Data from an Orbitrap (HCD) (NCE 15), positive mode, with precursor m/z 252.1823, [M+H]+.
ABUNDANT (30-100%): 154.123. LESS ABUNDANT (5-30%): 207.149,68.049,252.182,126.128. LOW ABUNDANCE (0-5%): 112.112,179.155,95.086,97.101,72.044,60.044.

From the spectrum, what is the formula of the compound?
C12H21N5O
Ring/double-bond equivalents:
5
Output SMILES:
NCc1cn(CC(=O)NCC2CCCCC2)nn1
